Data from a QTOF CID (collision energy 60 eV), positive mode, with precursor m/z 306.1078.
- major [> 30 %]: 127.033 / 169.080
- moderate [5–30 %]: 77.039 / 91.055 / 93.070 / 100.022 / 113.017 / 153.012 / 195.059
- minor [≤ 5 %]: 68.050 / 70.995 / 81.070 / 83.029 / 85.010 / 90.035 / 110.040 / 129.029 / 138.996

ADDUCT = [M+H]+
NEUTRAL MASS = 305.0998
FORMULA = C15H16FN3OS
FRAGMENTS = 195.059 C9H11N2OS+, 169.080 C8H13N2S+, 153.012 C6H5N2OS+, 138.996 C5H3N2OS+, 127.033 C5H7N2S+, 113.017 C4H5N2S+, 110.040 C6H5FN+, 77.039 C6H5+
GROUPS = urea; benzene ring; thiazole; aryl fluoride
SMILES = CC1CCc2nc(NC(=O)Nc3ccccc3F)sc2C1
